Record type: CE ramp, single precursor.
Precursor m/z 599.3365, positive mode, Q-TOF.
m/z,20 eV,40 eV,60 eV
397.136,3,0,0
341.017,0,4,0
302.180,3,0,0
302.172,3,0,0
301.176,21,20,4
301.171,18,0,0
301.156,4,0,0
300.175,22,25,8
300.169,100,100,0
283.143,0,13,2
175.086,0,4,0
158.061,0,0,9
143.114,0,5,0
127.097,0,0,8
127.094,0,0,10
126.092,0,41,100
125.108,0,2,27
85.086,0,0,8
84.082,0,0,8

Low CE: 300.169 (C17H22N3O2+) most intense. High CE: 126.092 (C7H12NO+) most intense.
{"adduct": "[2M+H]+", "fragments": "300.169 C17H22N3O2+; 283.143 C17H19N2O2+; 126.092 C7H12NO+; 125.108 C7H13N2+", "formula": "C17H21N3O2", "smiles": "CC1(C)NC(=O)CCC1NC(=O)Cc1ccccc1CC#N"}
